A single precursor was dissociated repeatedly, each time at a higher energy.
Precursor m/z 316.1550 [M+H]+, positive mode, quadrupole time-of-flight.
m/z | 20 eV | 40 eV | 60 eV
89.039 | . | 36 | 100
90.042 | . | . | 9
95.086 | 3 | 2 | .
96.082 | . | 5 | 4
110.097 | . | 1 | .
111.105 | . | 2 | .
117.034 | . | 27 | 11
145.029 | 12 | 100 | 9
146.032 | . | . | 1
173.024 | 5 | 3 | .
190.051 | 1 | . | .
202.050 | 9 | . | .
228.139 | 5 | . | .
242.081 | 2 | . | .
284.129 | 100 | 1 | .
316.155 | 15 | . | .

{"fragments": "284.129 C17H18NO3+; 145.029 C9H5O2+; 117.034 C8H5O+", "formula": "C18H21NO4", "smiles": "COC1CCN(C(=O)c2cc3ccccc3c(=O)o2)CC1(C)C", "name": "3-(4-methoxy-3,3-dimethylpiperidine-1-carbonyl)-1H-isochromen-1-one"}
